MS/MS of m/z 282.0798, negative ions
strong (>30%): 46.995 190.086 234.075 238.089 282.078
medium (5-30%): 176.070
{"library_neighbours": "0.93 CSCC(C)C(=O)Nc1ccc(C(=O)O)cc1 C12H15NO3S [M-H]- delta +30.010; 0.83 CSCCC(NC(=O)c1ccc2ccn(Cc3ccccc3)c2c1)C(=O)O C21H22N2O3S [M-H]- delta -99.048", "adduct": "[M-H]-", "neutral_mass": "283.0878", "formula": "C13H17NO4S", "fragments": "238.089 C12H16NO2S-; 234.075 C12H12NO4-; 190.086 C11H12NO2-; 176.070 C10H10NO2-; 46.995 CH3S-", "rdbe": "6", "name": "2-[(4-methoxyphenyl)formamido]-4-(methylsulfanyl)butanoic acid", "smiles": "COc1ccc(C(=O)NC(CCSC)C(=O)O)cc1", "instrument": "Orbitrap ID-X", "collision_energy": "20% (normalized)"}
